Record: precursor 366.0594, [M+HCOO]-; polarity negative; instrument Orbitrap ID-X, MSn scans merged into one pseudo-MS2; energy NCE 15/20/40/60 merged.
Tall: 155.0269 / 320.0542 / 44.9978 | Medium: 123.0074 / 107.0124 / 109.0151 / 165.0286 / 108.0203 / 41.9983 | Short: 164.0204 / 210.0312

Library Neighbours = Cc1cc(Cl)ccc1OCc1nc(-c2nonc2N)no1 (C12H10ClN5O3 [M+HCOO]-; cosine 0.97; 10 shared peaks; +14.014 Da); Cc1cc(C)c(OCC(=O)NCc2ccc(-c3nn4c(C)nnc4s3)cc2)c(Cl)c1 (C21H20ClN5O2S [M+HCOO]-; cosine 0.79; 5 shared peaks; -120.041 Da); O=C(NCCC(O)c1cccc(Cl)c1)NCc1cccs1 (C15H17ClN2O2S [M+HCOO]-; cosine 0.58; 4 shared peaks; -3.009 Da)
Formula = C13H12ClN5O3
Rdbe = 10
Groups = benzene ring, aryl chloride
Smiles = n1onc(-c2noc(COc3cc(C)c(Cl)c(C)c3)n2)c1N
